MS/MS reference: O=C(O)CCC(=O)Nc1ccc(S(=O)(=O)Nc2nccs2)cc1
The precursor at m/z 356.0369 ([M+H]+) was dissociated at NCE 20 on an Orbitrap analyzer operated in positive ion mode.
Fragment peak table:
m/z 100.009 / 43, 101.017 / 74, 108.044 / 97, 156.011 / 179, 176.070 / 30, 192.065 / 156, 238.016 / 20, 256.026 / 999, 338.026 / 153, 356.036 / 441
